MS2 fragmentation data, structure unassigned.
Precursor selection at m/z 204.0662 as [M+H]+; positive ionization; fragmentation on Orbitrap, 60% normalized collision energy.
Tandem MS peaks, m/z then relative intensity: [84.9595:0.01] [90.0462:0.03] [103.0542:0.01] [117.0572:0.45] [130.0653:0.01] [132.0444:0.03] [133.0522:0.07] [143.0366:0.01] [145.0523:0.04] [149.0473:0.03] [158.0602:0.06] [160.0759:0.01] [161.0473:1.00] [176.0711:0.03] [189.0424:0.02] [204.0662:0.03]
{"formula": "C11H9NO3", "smiles": "COc1ccc2nccc(C(=O)O)c2c1", "name": "Quininic acid"}
